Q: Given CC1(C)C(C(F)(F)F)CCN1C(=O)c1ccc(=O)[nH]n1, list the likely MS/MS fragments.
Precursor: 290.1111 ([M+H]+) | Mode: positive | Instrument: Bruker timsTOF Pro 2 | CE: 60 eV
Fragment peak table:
MODERATE (5–30 %): 91.0548 / 93.0576 / 108.0813
MAJOR (> 30 %): 67.0299 / 95.0247 / 109.0451 / 123.0195 / 128.0874
